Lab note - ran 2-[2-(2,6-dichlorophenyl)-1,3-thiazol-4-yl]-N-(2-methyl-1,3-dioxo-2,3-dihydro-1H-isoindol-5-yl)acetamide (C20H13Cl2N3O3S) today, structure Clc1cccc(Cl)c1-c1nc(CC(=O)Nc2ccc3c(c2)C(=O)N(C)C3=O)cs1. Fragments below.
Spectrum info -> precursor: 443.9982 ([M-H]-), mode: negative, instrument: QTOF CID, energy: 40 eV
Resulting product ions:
160.0273/7%
167.9666/3%
175.0516/100% (C9H7N2O2-)
201.0291/3% (C10H5N2O3-)
202.0371/12%
443.9966/4% (C20H12Cl2N3O3S-)
CCS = 210.2
